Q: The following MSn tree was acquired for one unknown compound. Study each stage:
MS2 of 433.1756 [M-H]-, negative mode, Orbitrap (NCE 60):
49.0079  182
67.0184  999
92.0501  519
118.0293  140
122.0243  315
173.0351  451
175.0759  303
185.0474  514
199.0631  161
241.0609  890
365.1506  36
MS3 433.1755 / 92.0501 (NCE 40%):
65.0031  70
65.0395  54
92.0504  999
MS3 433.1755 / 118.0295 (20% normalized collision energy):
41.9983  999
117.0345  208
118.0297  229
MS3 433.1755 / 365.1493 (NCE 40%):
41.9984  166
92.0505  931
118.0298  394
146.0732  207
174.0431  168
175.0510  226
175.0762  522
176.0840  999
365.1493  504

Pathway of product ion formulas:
C25H25N2O5-, minus C19H19NO5 gives C6H6N-
C25H25N2O5-, minus C18H21NO4 gives C7H4NO-
C25H25N2O5-, minus C4H4O gives C21H21N2O4-
Formula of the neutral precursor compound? C25H26N2O5. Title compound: JW 55. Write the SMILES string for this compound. COc1ccc(C2(CNC(=O)c3ccc(NC(=O)c4ccco4)cc3)CCOCC2)cc1.
